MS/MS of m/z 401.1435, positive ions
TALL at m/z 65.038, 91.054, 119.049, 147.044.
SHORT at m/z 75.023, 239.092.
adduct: [M+H]+
candidate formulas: C19H23ClF2N2O3 (-0.8 ppm), C19H25FO6S (+1.6 ppm), C18H24O10 (-1.8 ppm), C20H27ClFO3P (-2.0 ppm), C28H17FN2 (-3.4 ppm); 82 CHNOPSFCl formulas within 5 ppm
formula: C18H24O10
fragments: 147.044 C9H7O2+, 119.049 C8H7O+, 91.054 C7H7+, 65.038 C5H5+
class: Lipids and lipid-like molecules > Glycerolipids
groups: ester, phenol, alcohol, glycoside, benzene ring
smiles: O=C(C=Cc1ccc(O)cc1)OCC(O)COC1OC(CO)C(O)C(O)C1O
name: Regaloside A
main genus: Lilium
instrument: Orbitrap ID-X, MSn scans merged into one pseudo-MS2
collision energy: merged NCE 20/30/40/60
